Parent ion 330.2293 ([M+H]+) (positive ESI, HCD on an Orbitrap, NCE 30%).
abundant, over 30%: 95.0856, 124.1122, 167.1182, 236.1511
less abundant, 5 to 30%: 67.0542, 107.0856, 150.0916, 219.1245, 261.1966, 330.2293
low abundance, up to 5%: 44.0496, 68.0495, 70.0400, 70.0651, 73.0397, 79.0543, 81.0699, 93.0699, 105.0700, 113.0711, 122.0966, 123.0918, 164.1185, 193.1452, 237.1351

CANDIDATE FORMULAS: C10H29ClFN9 (+0.5 ppm), C18H27N5O (+1.4 ppm), C16H32N3O2P (-3.6 ppm), C17H32ClN3O (-4.2 ppm); 6 CHNOPSFCl formulas within 5 ppm
FORMULA: C18H27N5O
PRECURSOR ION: C18H28N5O+
SMILES: O=C(NC1CCCC12CC2)N1CC(Cn2cnnc2)C2(CCC2)C1
